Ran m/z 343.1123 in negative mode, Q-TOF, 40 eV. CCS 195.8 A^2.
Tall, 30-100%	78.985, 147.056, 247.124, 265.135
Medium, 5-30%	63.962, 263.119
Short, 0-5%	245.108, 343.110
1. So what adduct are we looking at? [M-H]-
2. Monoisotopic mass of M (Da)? 344.1195
3. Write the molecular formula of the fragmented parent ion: C18H19N2O3S-
4. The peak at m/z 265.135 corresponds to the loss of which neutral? CH2O2S
5. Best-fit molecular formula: C18H20N2O3S
6. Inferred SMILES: C(=O)(Nc1cc(C)ccc1NS(C)(=O)=O)c1cccc2c1CCC2
